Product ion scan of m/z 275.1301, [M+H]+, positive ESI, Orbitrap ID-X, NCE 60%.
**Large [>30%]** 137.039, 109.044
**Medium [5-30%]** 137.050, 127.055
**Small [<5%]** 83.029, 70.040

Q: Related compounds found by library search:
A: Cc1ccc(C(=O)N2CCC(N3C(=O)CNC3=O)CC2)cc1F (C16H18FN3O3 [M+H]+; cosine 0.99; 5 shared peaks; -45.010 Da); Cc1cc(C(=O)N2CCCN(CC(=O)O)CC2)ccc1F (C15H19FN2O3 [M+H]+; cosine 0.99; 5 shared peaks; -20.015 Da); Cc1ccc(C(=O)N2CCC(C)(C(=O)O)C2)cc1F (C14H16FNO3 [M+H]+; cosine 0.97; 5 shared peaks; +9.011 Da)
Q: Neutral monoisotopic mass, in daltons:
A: 274.1230
Q: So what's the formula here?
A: C14H15FN4O
Q: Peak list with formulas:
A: 137.039 C8H6FO+; 109.044 C7H6F+
Q: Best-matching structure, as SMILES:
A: Cc1cc(C(=O)NC2CC(n3cncn3)C2)ccc1F
